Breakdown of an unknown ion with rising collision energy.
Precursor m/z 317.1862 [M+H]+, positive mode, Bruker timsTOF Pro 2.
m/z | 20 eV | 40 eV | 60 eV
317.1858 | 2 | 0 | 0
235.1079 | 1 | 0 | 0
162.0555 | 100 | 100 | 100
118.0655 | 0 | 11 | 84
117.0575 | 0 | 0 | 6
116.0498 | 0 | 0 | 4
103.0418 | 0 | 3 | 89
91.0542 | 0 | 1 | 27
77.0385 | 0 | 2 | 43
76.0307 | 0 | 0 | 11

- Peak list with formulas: 162.0555 C9H8NO2+, 118.0655 C8H8N+, 103.0418 C7H5N+, 91.0542 C7H7+, 77.0385 C6H5+, 76.0307 C6H4+
- Formula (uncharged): C18H24N2O3
- SMILES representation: Cn1c(=O)oc2cc(CNC3CCOC4(CCCC4)C3)ccc21
